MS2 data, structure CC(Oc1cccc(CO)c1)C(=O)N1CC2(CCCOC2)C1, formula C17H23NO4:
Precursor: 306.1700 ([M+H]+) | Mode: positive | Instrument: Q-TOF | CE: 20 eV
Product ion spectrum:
5-30%: [306.172 [C17H24NO4+]; 260.167 [C16H22NO2+]; 208.172; 183.124 [C10H17NO2+]; 157.098; 135.117; 97.066 [C6H9O+]; 70.065 [C4H8N+]]
>30%: [288.160 [C17H22NO3+]; 135.081 [C9H11O+]; 126.092 [C7H12NO+]]
Collision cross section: 174.9
